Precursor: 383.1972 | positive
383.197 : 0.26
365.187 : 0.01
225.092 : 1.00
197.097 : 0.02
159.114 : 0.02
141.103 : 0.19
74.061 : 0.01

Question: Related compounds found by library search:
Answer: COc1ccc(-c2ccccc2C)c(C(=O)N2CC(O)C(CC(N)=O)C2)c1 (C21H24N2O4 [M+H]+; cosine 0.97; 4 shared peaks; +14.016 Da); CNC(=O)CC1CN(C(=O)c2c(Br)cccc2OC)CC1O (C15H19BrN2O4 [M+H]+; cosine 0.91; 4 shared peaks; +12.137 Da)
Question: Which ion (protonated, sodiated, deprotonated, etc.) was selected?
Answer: [M+H]+
Question: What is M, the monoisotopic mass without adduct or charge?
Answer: 382.1893
Question: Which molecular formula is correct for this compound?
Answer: C22H26N2O4
Question: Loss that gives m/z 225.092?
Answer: C7H14N2O2
Question: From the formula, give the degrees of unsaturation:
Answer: 11
Question: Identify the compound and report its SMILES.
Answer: c1(C(=O)N2CC(O)C(CC(=O)NC)C2)cc(OC)ccc1-c1ccccc1C
Question: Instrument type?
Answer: Bruker timsTOF Pro 2
Question: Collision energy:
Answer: 20 eV
Question: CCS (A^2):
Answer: 188.8
